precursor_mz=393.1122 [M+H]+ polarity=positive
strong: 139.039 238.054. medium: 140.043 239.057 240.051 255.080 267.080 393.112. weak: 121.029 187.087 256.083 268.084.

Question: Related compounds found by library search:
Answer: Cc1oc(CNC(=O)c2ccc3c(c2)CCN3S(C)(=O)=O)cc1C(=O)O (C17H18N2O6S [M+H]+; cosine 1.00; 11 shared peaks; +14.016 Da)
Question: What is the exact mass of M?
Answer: 392.1042
Question: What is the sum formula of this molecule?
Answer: C18H20N2O6S
Question: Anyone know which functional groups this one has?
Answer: carboxylic acid, amide, aniline nitrogen, sulfonamide, benzene ring, furan
Question: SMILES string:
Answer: Cc1oc(CNC(=O)c2ccc3c(c2)CC(C)N3S(C)(=O)=O)cc1C(=O)O
Question: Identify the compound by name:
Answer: 5-{[(1-methanesulfonyl-2-methyl-2,3-dihydro-1H-indol-5-yl)formamido]methyl}-2-methylfuran-3-carboxylic acid
Question: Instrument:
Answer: Bruker timsTOF Pro 2
Question: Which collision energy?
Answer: 20 eV
Question: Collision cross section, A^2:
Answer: 200.7
